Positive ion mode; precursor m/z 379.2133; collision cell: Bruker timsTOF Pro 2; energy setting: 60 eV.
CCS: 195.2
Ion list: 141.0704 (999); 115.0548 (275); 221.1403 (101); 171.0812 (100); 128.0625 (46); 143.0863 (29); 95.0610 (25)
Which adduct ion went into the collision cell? [M+H]+
Best-fit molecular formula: C22H26N4O2
Suggested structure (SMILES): c1cccc2ccc(OC)c(CNc3cc(N4CCCC(CO)C4)ncn3)c12
